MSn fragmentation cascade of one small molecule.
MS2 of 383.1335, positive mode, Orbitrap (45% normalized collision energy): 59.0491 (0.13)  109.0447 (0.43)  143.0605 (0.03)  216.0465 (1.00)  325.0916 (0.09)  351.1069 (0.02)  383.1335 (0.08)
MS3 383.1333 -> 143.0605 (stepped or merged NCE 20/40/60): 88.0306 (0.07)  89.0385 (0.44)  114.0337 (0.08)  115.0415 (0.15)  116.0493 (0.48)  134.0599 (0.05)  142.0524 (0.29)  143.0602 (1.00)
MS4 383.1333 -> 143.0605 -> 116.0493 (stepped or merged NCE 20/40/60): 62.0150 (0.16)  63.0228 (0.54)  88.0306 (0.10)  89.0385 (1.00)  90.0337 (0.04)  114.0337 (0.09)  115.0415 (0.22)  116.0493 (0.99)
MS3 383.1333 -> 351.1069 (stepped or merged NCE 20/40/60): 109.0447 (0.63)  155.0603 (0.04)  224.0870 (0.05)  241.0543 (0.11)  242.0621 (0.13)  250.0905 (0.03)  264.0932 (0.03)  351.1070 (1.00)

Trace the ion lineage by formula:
C20H20FN4OS+ -(CH4O)-> C19H16FN4S+
Selected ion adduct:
[M+H]+
Suggest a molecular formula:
C20H19FN4OS
Predicted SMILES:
COCCn1c(SCc2ccccc2F)nnc1-c1c[nH]c2ccccc12
